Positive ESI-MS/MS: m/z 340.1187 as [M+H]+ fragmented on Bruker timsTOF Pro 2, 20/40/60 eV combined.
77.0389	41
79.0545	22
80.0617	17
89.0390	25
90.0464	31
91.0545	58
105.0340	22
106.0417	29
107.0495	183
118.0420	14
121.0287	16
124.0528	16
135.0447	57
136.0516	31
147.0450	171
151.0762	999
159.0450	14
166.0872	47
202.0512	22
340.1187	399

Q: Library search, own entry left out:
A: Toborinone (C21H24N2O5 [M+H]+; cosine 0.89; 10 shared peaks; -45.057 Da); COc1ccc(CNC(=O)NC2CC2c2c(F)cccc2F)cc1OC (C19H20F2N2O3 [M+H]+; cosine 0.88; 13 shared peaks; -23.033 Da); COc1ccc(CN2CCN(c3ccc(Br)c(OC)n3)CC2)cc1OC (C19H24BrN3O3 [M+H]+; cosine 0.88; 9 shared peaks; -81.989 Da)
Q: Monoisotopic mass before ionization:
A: 339.1107
Q: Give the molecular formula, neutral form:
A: C19H17NO5
Q: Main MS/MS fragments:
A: 166.0872 C9H12NO2+; 151.0762 C9H11O2+; 147.0450 C9H7O2+; 135.0447 C8H7O2+; 107.0495 C7H7O+; 91.0545 C7H7+; 90.0464 C7H6+; 77.0389 C6H5+
Q: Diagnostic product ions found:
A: 107.0495 = hydroxybenzyl, 91.0545 = benzyl/tropylium, 77.0389 = phenyl
Q: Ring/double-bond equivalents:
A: 12
Q: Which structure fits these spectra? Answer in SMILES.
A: COc1ccc(CNC(=O)c2cc(=O)c3ccccc3o2)cc1OC
Q: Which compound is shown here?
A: N-[(3,4-dimethoxyphenyl)methyl]-4-oxo-4H-chromene-2-carboxamide
